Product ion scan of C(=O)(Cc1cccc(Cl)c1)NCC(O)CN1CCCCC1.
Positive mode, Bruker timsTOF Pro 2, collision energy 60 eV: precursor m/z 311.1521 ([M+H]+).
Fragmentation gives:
70.0650(3) (C4H8N+),84.0807(2) (C5H10N+),86.0963(3) (C5H12N+),89.0385(9) (C7H5+),94.0654(6) (C6H8N+),96.0809(13) (C6H10N+),98.0965(19) (C6H12N+),98.9991(4),124.1123(32) (C8H14N+),125.0153(100) (C7H6Cl+)
